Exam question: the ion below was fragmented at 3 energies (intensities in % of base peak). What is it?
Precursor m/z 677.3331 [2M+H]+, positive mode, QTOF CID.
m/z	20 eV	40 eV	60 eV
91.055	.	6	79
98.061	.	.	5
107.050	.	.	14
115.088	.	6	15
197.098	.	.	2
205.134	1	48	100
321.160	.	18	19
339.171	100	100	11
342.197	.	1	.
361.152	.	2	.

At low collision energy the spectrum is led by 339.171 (C20H23N2O3+); at high energy, 205.134 (C12H17N2O+) takes over.
{"formula": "C20H22N2O3", "smiles": "c1(O)ccccc1CC(=O)NCC1CC(=O)N(Cc2ccccc2)C1"}
